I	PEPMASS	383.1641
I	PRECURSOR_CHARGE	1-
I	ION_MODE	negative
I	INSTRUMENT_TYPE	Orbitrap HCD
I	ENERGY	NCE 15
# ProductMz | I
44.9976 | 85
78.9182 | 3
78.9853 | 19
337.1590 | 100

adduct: [M+HCOO]-
neutral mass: 338.1664
candidate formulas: C16H28ClFO4 (-0.3 ppm), C17H26N2O3S (-1.5 ppm), C14H24F2N2O5 (+1.7 ppm), C10H26N8OS2 (-3.6 ppm); 21 CHNOPSFCl formulas within 5 ppm
formula: C17H26N2O3S
precursor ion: C18H27N2O5S-
groups: amide, sulfonamide, benzene ring
smiles: CC(NC(=O)CN(C1CCCCC1)S(C)(=O)=O)c1ccccc1
